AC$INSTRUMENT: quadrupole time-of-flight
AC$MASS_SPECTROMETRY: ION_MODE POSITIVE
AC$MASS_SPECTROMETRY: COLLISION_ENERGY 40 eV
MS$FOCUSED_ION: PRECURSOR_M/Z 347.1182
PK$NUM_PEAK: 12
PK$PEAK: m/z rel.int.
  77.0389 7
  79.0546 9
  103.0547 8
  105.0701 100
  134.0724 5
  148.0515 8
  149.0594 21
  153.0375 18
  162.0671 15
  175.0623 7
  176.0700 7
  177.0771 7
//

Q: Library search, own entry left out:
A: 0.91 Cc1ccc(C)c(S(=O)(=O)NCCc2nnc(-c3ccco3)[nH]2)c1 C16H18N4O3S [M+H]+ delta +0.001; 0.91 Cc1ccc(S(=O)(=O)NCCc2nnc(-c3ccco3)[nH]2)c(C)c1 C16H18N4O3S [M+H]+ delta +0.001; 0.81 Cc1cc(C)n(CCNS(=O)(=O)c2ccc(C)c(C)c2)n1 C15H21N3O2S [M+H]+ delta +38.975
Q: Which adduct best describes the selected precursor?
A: [M+H]+
Q: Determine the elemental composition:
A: C16H18N4O3S
Q: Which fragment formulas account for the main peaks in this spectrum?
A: 177.0771 C8H9N4O+; 175.0623 C8H7N4O+; 162.0671 C8H8N3O+; 153.0375 C8H9OS+; 148.0515 C7H6N3O+; 105.0701 C8H9+; 103.0547 C8H7+; 77.0389 C6H5+
Q: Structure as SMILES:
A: Cc1ccc(S(=O)(=O)NCCc2nnc(-c3ccco3)[nH]2)cc1C
Q: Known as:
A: N-{2-[5-(furan-2-yl)-4H-1,2,4-triazol-3-yl]ethyl}-3,4-dimethylbenzene-1-sulfonamide
